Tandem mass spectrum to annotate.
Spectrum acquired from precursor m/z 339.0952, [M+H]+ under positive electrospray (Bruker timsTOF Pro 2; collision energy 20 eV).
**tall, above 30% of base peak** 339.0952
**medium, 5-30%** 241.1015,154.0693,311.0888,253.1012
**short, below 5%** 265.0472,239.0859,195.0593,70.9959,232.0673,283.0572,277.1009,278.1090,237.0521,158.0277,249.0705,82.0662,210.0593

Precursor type [M+H]+; M(neutral) = 339.0952 - 1.0073 = 338.0879 Da.
Filtering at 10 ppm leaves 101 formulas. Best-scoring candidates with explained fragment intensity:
C14H15F5N2S +0.9 ppm, 81%
C12H12F2N8S +1.6 ppm, 85%
C14H18N4O2S2 +2.4 ppm, 97%
C13H20ClFN2O3S +3.6 ppm, 96%
The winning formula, C14H18N4O2S2, shows a +2.4 ppm deviation and RDBE 8.
Diagnostic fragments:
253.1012 C12H17N2O2S+, loss of C2H2N2S
241.1015 C11H17N2O2S+, loss of C3H2N2S
239.0859 C11H15N2O2S+, loss of C3H4N2S
154.0693 C8H12NS+, loss of C6H7N3O2S
Fragment-to-structure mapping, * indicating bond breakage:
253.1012 *CN1CCC(c2nc(C(=O)OCC)cs2)CC1
241.1015 *N1CCC(c2nc(C(=O)OCC)cs2)CC1
239.0859 *N1CCC(c2nc(C(=O)OCC)cs2)CC1
Best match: ethyl 2-{1-[(1,2,3-thiadiazol-4-yl)methyl]piperidin-4-yl}-1,3-thiazole-4-carboxylate (C14H18N4O2S2), SMILES CCOC(=O)c1csc(C2CCN(Cc3csnn3)CC2)n1
